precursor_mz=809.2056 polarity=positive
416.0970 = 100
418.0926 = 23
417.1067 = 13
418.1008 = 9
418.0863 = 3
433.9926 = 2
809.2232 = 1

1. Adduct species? [2M+Na]+
2. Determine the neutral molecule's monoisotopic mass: 393.1091
3. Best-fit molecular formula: C18H20ClN3O5
4. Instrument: Bruker timsTOF Pro 2
5. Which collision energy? 20 eV
6. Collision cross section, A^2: 257.3
